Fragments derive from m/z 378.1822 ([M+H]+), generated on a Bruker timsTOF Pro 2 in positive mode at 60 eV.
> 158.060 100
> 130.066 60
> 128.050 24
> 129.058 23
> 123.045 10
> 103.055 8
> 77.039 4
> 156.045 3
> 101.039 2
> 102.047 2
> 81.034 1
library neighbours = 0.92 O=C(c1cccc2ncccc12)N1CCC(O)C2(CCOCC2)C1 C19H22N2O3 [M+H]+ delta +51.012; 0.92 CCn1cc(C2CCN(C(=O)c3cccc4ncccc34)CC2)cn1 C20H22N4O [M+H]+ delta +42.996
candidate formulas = C15H23N9OS (+0.8 ppm), C11H28FN5O6S (+1.3 ppm), C22H23N3O3 (+2.6 ppm), C15H31F3NO2PS (-4.2 ppm), C19H27N3O3S (-6.3 ppm); 70 CHNOPSFCl formulas within 10 ppm
formula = C22H23N3O3
fragments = 158.060 C10H8NO+, 130.066 C9H8N+, 128.050 C9H6N+
diagnostic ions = 77.039 = phenyl
smiles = Cc1cc(C(=O)NC2CCN(C(=O)c3cccc4ncccc34)CC2)c(C)o1
